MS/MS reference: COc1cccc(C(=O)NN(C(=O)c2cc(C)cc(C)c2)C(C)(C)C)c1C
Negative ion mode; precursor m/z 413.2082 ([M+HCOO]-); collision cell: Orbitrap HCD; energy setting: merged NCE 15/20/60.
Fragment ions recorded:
- MAJOR, > 30 %: 149.060 [C9H9O2-],367.201 [C22H27N2O3-]
- MODERATE, 5–30 %: 105.071 [C8H9-]
- MINOR, ≤ 5 %: 44.998
